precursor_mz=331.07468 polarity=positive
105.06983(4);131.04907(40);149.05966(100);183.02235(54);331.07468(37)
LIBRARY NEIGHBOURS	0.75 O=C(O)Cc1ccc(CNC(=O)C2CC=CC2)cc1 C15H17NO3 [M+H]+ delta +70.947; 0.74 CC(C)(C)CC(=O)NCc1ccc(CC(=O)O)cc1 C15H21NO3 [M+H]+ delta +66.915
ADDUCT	[M+H]+
NEUTRAL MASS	330.0674
FORMULA	C16H14N2O4S
GROUPS	carboxylic acid, nitrile, sulfonamide, benzene ring
SMILES	N#Cc1ccccc1S(=O)(=O)NCCc1cccc(C(=O)O)c1
INSTRUMENT	Orbitrap ID-X
COLLISION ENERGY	20% (normalized)
